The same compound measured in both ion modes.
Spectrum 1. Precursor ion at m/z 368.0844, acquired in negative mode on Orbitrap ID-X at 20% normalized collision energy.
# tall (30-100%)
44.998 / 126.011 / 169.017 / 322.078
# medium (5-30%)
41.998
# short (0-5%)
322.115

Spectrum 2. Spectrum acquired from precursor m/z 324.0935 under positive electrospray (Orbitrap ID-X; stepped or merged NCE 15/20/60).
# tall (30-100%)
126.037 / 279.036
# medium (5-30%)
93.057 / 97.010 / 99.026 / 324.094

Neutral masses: 323.0862 from 368.0844 as [M+HCOO]-, 323.0862 from 324.0935 as [M+H]+.
Which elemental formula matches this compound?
C15H18ClN3OS
Fragment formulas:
from the [M+HCOO]- precursor, 322.078 C15H17ClN3OS-, 41.998 CNO-
Report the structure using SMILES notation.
CN(C)C(CNC(=O)Nc1ccc(Cl)cc1)c1cccs1
